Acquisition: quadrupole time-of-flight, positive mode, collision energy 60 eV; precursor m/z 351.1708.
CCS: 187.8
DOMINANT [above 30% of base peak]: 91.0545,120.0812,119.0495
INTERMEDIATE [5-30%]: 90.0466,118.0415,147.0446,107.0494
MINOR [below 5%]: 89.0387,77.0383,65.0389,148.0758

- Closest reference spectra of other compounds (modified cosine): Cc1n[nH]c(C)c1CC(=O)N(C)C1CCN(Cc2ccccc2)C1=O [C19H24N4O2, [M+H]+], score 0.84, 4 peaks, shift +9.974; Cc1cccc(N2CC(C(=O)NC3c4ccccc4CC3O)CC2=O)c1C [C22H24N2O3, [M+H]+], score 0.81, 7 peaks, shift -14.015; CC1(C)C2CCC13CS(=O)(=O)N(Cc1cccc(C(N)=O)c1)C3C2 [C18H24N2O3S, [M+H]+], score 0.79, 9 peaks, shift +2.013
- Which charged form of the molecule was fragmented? [M+H]+
- What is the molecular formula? C21H22N2O3
- Ion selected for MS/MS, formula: C21H23N2O3+
- What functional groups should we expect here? amide, benzene ring
- Canonical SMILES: CNC(=O)c1ccc(CN(C(=O)c2ccc3c(c2)COC3)C2CC2)cc1
